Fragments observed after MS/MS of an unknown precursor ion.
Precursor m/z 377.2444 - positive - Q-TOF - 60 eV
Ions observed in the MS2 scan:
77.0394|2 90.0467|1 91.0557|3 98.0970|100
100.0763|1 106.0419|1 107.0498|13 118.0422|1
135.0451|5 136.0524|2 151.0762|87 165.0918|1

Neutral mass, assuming [M+H]+: 377.2444 - 1.0073 = 376.2371 Da.
formula_candidates=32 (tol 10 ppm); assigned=C21H32N2O4; error=+2.4 ppm; rdbe=7
Diagnostic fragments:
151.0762 C9H11O2+, loss of C12H22N2O2
135.0451 C8H7O2+, loss of C13H26N2O2
107.0498 C7H7O+, loss of C14H26N2O3; hydroxybenzyl
98.0970 C6H12N+, loss of C15H21NO4
Portions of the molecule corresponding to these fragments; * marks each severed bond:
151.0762 *Cc1ccc(OC)c(OC)c1
135.0451 *c1ccc(OC)c(OC)c1
98.0970 *CC1CCN(*)CC1
Formula C21H32N2O4 - structure C1(CN2CCOCC2)CCN(C(=O)CCc2ccc(OC)c(OC)c2)CC1.
